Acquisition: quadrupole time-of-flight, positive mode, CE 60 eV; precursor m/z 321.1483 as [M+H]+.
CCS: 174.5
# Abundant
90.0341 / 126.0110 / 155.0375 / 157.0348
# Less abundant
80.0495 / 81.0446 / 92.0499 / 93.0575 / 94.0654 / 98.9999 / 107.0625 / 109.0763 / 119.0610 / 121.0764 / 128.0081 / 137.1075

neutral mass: 320.1404
formula: C16H21ClN4O
fragments: 155.0375 C7H8ClN2+, 126.0110 C6H5ClN+, 119.0610 C7H7N2+, 92.0499 C6H6N+, 90.0341 C6H4N+
rdbe: 8
smiles: CCn1cc(C2OCCC2CNc2nccc(C)c2Cl)cn1
name: rac-3-chloro-N-{[(2R,3S)-2-(1-ethyl-1H-pyrazol-4-yl)oxolan-3-yl]methyl}-4-methylpyridin-2-amine
